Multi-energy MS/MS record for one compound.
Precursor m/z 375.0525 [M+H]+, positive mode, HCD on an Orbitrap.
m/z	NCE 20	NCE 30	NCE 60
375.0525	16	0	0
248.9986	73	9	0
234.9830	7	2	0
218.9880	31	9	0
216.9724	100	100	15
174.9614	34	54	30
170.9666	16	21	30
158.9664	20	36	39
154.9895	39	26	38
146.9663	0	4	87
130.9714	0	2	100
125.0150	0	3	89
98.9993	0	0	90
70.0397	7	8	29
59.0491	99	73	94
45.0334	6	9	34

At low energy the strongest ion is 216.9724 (C8H6ClO3S+), but at high energy 130.9714 (C5H4ClS+) outgrows it.
Fragments	248.9986 C9H10ClO4S+; 218.9880 C8H8ClO3S+; 216.9724 C8H6ClO3S+; 174.9614 C6H4ClO2S+; 170.9666 C7H4ClOS+; 158.9664 C6H4ClOS+; 146.9663 C5H4ClOS+; 130.9714 C5H4ClS+
Formula	C13H15ClN4O5S
Smiles	COCCOc1ccc(Cl)cc1S(=O)(=O)NC(=O)Cn1cncn1
